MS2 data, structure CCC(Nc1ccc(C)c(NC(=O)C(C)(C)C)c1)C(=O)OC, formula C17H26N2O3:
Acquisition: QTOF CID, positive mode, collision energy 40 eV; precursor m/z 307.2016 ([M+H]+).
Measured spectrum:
# large (>30%)
247.181
# medium (5-30%)
146.097	163.124	164.109
# small (<5%)
121.077	122.084	131.074	133.077	147.094	148.100	149.072	173.108	206.142	217.134	232.157
Collision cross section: 180.8
